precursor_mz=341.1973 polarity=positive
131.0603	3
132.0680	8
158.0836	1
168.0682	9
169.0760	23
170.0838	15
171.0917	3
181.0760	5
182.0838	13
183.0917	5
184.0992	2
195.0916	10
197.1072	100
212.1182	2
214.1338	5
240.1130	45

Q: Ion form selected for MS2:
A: [M+H]+
Q: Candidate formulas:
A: C19H24N4O2 (+0.3 ppm), C19H32OS2 (+1.7 ppm), C14H24F4N4O (+4.1 ppm), C16H30F2O3S (+4.9 ppm); 19 CHNOPSFCl formulas within 5 ppm
Q: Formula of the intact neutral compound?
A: C19H24N4O2
Q: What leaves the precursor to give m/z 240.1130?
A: C5H11NO
Q: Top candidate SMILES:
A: O=C(NCC1CCCO1)N1CCC(c2ccc3cccnc3n2)CC1
Q: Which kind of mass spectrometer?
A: Orbitrap ID-X
Q: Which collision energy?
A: 60% (normalized)
